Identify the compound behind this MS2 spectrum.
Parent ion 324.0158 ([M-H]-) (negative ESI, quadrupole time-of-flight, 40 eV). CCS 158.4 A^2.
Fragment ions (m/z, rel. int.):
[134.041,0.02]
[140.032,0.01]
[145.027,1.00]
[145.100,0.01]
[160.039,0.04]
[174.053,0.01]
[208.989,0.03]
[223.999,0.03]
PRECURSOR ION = C11H9F3NO5S-
FORMULA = C11H10F3NO5S
SMILES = c1ccc(C(F)(F)F)c(S(=O)(=O)N2CC(O)(C(=O)O)C2)c1
NAME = 3-hydroxy-1-[2-(trifluoromethyl)benzenesulfonyl]azetidine-3-carboxylic acid
